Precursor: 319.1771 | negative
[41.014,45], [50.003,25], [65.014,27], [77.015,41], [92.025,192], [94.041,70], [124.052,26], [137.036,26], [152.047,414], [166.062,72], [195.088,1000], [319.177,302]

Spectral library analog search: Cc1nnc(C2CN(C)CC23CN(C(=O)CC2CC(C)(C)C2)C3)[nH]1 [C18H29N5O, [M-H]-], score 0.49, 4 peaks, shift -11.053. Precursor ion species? [M-H]-. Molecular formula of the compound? C16H24N4O3. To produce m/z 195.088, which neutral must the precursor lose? C8H12O. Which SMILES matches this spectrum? COC(=O)c1nccc(NCCNC(=O)CC2CCCCC2)n1. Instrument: Orbitrap ID-X, MSn scans merged into one pseudo-MS2. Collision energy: stepped or merged NCE 20/30/40/60.
